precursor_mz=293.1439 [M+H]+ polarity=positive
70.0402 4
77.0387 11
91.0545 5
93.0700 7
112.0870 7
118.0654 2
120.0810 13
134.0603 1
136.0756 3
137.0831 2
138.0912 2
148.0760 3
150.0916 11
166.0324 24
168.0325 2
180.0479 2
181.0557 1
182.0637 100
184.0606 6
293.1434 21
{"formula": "C14H20N4OS", "smiles": "COc1c(C)cnc(CSc2nncn2C(C)C)c1C", "instrument": "Bruker timsTOF Pro 2", "collision_energy": "20/40/60 eV combined", "ccs": "168.7"}
